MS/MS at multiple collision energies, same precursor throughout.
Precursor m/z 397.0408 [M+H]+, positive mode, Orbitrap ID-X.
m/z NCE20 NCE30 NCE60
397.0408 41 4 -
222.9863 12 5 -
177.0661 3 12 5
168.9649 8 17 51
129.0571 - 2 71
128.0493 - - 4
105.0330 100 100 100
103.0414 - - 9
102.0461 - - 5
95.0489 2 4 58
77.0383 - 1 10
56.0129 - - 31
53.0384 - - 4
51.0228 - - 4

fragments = 168.9649 C7H6Br+, 77.0383 C6H5+
formula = C17H13BrN6O
smiles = Brc1ccccc1Cc1nnn(Cc2noc(-c3ccccc3)n2)n1
